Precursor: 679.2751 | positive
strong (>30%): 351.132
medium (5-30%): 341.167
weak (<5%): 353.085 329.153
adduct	[2M+Na]+
formula	C18H20N2O4
instrument	Bruker timsTOF Pro 2
collision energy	20 eV
ccs	261.1
